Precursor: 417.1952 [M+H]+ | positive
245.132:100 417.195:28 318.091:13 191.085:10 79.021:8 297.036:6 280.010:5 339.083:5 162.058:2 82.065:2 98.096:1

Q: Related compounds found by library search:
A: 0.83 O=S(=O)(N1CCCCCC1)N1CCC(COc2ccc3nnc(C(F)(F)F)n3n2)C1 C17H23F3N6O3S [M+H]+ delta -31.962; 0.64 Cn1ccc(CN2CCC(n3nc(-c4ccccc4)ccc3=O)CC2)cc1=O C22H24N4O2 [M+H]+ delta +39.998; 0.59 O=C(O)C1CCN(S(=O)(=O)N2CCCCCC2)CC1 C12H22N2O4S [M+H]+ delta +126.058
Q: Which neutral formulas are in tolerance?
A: C21H28N4O3S (-0.7 ppm), C12H30FN8O3PS (-1.0 ppm), C21H25F5N2O (-1.9 ppm), C23H29ClF4 (-3.5 ppm); 60 CHNOPSFCl formulas within 5 ppm
Q: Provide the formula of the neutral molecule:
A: C21H28N4O3S
Q: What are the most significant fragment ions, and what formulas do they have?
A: 318.091 C15H16N3O3S+; 245.132 C11H21N2O2S+; 191.085 C7H15N2O2S+
Q: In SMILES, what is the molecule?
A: O=S(=O)(N1CCCCCC1)N1CCC(COc2ccc(-c3ccccc3)nn2)C1
Q: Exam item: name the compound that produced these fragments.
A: 1-[(3-{[(6-phenylpyridazin-3-yl)oxy]methyl}pyrrolidin-1-yl)sulfonyl]azepane
Q: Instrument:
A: Orbitrap ID-X
Q: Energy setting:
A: NCE 20
